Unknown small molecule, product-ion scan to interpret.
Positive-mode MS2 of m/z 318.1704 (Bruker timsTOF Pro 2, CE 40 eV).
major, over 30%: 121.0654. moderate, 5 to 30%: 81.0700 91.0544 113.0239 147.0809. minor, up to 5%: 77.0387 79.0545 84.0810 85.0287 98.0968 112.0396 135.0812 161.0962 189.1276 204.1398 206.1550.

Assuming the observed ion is [M+H]+, M is 318.1704 - 1.0073 = 317.1631 Da.
26 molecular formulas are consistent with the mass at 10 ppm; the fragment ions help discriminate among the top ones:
C18H23NO4 +1.3 ppm, 100%
C16H25F2NOS +2.0 ppm, 97%
C12H24N5O3P +4.6 ppm, 100%
C11H20FN7O3 +6.2 ppm, 100%
Equal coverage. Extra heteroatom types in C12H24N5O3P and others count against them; C18H23NO4 stands (+1.3 ppm, RDBE 8).
Which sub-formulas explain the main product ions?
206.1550 C13H20NO+, loss of C5H4O3
147.0809 C10H11O+, loss of C8H13NO3
121.0654 C8H9O+, loss of C10H15NO3; methoxybenzyl
113.0239 C5H5O3+, loss of C13H19NO
91.0544 C7H7+, loss of C11H17NO4; benzyl/tropylium
84.0810 C5H10N+, loss of C13H14O4; tetrahydropyridinium (piperidine type)
81.0700 C6H9+, loss of C12H15NO4
Structural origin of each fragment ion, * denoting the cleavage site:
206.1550 *N1CCCCC1Cc1ccc(OC)cc1
147.0809 *CC(*)Cc1ccc(OC)cc1
121.0654 *Cc1ccc(OC)cc1
113.0239 *C(=O)C1CC1C(=O)O
Taken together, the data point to COc1ccc(CC2CCCCN2C(=O)C2CC2C(=O)O)cc1 (C18H23NO4).
